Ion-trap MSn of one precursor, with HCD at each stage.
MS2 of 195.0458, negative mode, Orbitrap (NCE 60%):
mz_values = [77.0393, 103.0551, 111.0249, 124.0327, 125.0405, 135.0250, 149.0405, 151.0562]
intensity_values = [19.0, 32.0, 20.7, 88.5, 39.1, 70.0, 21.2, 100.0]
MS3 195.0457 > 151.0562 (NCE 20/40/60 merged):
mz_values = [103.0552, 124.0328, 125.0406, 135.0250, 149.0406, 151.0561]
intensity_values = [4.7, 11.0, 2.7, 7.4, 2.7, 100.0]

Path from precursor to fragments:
C10H8FO3- -(CO2)-> C9H8FO-
Q: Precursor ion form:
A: [M-H]-
Q: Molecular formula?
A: C10H9FO3
Q: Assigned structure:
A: O=C(O)C1CCc2cc(F)ccc2O1
